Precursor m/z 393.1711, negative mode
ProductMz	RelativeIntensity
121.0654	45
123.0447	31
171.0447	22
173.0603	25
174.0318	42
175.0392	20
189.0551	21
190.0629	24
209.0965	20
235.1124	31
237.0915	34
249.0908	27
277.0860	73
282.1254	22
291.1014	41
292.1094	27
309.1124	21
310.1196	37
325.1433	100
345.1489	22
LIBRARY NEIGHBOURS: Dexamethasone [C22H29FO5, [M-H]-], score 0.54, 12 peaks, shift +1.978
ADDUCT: [M-H]-
CANDIDATE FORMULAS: C22H28F2O2S (+1.4 ppm), C21H27FO6 (-2.0 ppm), C17H28F6OS (+4.7 ppm); 50 CHNOPSFCl formulas within 5 ppm
FORMULA: C21H27FO6
FRAGMENTS: 345.1489 C20H22FO4-, 325.1433 C20H21O4-, 310.1196 C19H18O4-, 292.1094 C19H16O3-, 190.0629 C11H10O3-, 173.0603 C11H9O2-, 123.0447 C7H7O2-, 121.0654 C8H9O-
CLASS: Lipids and lipid-like molecules > Steroids and steroid derivatives > Hydroxysteroids
SMILES: CC12C=CC(=O)C=C1CCC1C3CC(O)C(O)(C(=O)CO)C3(C)CC(O)C12F
NAME: triamcinolone
INSTRUMENT: Orbitrap ID-X
COLLISION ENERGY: NCE 60
